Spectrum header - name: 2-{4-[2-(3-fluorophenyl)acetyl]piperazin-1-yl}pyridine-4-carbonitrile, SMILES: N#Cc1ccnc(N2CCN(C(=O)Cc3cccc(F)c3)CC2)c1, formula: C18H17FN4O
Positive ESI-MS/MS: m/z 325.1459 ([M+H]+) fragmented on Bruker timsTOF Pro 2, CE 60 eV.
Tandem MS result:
MAJOR, above 30% of base peak:
109.045 [C7H6F+]; 146.072 [C8H8N3+]
MODERATE, 5-30%:
103.029 [C6H3N2+]; 83.029; 119.061 [C7H7N2+]; 120.057
MINOR, below 5%:
144.056; 172.088; 105.045 [C6H5N2+]
